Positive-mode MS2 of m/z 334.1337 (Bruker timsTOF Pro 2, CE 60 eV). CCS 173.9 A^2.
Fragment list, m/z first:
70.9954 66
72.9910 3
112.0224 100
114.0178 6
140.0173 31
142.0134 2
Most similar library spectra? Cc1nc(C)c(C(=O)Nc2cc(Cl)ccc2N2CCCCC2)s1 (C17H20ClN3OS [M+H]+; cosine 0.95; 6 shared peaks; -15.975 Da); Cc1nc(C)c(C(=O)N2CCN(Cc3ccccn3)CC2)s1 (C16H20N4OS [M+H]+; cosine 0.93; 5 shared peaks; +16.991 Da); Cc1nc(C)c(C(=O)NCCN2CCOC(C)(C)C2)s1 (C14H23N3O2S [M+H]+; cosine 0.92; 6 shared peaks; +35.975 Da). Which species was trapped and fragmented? [M+H]+. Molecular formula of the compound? C15H19N5O2S. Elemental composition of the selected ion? C15H20N5O2S+. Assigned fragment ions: 140.0173 C6H6NOS+, 112.0224 C5H6NS+. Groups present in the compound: amide, methoxy, piperazine, thiazole, pyrimidine. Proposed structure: COc1ccnc(N2CCN(C(=O)c3sc(C)nc3C)CC2)n1.
